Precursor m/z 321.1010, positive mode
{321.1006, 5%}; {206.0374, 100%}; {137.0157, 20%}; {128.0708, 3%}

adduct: [M+H]+
formula: C16H17ClN2O3
fragments: 206.0374 C11H9ClNO+; 128.0708 C6H10NO2+
smiles: Cc1nc(CN2CCCC2C(=O)O)oc1-c1ccc(Cl)cc1
instrument: Bruker timsTOF Pro 2
collision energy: 20 eV
ccs: 175.8
